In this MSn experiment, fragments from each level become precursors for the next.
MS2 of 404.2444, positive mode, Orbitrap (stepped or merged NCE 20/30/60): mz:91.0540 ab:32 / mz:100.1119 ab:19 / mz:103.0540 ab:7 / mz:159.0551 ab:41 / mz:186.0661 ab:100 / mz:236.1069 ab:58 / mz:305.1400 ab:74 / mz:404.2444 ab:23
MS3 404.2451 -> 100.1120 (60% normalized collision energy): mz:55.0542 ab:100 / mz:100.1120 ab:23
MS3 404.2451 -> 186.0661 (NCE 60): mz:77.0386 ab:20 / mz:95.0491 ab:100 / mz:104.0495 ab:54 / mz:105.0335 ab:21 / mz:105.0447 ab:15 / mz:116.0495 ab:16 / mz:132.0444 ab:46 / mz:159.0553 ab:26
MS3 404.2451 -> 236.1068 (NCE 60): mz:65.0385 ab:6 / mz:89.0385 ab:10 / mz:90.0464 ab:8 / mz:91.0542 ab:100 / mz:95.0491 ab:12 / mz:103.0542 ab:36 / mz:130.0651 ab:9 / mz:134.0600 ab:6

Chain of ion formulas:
C24H30N5O+ -(C18H16N4O)-> C6H14N+
C24H30N5O+ -(C14H22N2)-> C10H8N3O+
C24H30N5O+ -(C8H16N4)-> C16H14NO+
Give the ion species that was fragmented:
[M+H]+
Deduce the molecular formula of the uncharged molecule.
C24H29N5O
Give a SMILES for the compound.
CC1CCN(C(CNC(=O)c2ccccc2Cn2cncn2)c2ccccc2)CC1
